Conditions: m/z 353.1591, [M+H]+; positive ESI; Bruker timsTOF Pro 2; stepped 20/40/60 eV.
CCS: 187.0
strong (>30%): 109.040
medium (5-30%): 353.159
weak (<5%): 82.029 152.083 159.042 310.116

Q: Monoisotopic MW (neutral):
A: 352.1511
Q: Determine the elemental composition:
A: C17H19F3N4O
Q: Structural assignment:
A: Cn1cc(C(=O)N2CCN(Cc3ccc(C(F)(F)F)cc3)CC2)cn1
